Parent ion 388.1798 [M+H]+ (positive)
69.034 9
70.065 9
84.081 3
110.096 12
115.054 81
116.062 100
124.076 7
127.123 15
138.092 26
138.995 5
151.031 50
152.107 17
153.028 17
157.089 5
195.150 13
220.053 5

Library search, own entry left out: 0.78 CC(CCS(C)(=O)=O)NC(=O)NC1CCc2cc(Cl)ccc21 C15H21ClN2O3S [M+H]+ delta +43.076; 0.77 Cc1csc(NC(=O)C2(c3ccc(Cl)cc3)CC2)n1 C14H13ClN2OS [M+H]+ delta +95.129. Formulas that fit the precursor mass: C21H26ClN3O2 (+3.0 ppm), C11H30ClN9S2 (-7.5 ppm), C14H31ClN3O5P (+9.1 ppm), C13H25ClF3N7O (-9.3 ppm); 81 CHNOPSFCl formulas within 10 ppm. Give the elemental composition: C21H26ClN3O2. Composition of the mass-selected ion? C21H27ClN3O2+. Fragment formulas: 195.150 C11H19N2O+, 152.107 C9H14NO+, 138.092 C8H12NO+, 127.123 C7H15N2+, 110.096 C7H12N+. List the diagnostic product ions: 84.081 = tetrahydropyridinium (piperidine type). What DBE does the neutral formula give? 10. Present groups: amide, tertiary amine, benzene ring, piperidine, aryl chloride. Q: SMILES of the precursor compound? Cc1nc(C(C)N2CCC(NC(=O)C3CC3)CC2)oc1-c1ccc(Cl)cc1. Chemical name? N-(1-{1-[5-(4-chlorophenyl)-4-methyl-1,3-oxazol-2-yl]ethyl}piperidin-4-yl)cyclopropanecarboxamide. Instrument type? Bruker timsTOF Pro 2. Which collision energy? 60 eV. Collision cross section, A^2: 201.3.
